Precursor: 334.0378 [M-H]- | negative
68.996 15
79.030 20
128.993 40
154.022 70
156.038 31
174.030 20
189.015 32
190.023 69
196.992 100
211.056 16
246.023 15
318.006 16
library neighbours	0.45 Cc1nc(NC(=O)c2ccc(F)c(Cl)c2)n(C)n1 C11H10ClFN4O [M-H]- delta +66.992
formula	C13H10ClF4N3O
smiles	Cc1c(C(F)(F)F)nn(C)c1NC(=O)c1ccc(F)c(Cl)c1
instrument	Bruker timsTOF Pro 2
collision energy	60 eV
ccs	169.2
